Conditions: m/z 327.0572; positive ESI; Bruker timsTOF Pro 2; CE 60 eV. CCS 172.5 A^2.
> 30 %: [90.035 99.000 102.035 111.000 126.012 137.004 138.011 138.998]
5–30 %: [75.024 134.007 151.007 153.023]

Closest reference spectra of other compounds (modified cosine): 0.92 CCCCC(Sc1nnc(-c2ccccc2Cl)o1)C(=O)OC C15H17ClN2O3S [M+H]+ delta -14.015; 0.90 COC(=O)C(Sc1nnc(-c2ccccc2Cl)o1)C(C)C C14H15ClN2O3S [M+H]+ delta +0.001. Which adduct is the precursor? [M+H]+. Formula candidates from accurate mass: C10H16FN2O5PS (-0.7 ppm), C14H15ClN2O3S (+2.2 ppm), C13H15N2O4PS (+2.8 ppm), C12H20ClO4PS (-2.8 ppm), C10H14ClF2N4O2P (-3.6 ppm); 106 CHNOPSFCl formulas within 10 ppm. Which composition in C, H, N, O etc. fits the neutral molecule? C14H15ClN2O3S. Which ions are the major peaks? 153.023 C7H6ClN2+; 111.000 C4H3N2S+; 75.024 C6H3+. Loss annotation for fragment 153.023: C7H10O3S. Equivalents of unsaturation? 8. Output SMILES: CCOC(=O)C(CC)Sc1nnc(-c2ccccc2Cl)o1.
